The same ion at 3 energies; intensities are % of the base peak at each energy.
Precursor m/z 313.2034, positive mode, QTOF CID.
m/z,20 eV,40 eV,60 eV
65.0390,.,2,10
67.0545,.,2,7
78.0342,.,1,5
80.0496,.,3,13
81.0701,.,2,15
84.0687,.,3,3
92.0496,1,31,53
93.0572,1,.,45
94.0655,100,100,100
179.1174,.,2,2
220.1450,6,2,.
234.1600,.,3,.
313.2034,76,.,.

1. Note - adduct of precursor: [M+H]+
2. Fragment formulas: 94.0655 C6H8N+, 93.0572 C6H7N+, 92.0496 C6H6N+, 81.0701 C6H9+, 80.0496 C5H6N+, 65.0390 C5H5+
3. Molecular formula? C18H24N4O
4. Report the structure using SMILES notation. N#CC1(C(=O)N2CCN(Cc3cccnc3)CC2)CCCCC1
5. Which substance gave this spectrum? 1-{4-[(pyridin-3-yl)methyl]piperazine-1-carbonyl}cyclohexane-1-carbonitrile
